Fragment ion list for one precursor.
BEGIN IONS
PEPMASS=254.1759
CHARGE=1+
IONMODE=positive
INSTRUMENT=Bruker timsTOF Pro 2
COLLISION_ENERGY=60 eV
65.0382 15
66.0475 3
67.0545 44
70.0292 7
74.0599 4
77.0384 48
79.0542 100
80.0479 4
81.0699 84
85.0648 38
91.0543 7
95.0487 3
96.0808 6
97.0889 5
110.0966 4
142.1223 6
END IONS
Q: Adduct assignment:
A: [M+H]+
Q: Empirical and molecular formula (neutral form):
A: C14H23NO3
Q: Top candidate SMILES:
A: CC1CCC(C(=O)N2CCOC3(CCCC3)C2)O1
Q: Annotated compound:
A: 9-(5-methyloxolane-2-carbonyl)-6-oxa-9-azaspiro[4.5]decane
